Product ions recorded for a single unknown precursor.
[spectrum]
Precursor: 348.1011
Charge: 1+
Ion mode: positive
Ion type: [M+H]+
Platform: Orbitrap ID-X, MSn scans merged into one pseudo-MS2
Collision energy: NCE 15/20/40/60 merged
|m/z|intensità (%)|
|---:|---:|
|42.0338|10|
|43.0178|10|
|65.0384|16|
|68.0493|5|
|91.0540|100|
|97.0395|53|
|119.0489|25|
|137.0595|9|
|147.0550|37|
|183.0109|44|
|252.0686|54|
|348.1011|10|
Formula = C16H17N3O4S
Smiles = CC(=O)c1ccc(S(=O)(=O)N2CCC(Oc3ncccn3)C2)cc1
